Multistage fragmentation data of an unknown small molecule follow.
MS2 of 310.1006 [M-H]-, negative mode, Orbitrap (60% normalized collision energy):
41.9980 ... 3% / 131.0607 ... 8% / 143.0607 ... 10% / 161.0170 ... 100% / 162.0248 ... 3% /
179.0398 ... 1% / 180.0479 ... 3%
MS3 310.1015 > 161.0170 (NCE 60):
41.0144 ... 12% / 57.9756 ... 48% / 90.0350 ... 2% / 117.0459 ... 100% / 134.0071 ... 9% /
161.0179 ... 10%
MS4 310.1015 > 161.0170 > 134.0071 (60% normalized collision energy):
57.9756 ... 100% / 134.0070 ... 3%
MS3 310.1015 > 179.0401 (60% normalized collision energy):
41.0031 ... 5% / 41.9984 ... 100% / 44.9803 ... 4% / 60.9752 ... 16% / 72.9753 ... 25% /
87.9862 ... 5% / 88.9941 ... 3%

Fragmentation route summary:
C17H16N3OS- -(C9H11NO)-> C8H5N2S- -(CHN)-> C7H4NS-
C17H16N3OS- -(C8H7N2)-> C9H9NOS-
formula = C17H17N3OS
smiles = S(CC(=O)NCc1ccccc1)Cc1nc2ccccc2[nH]1
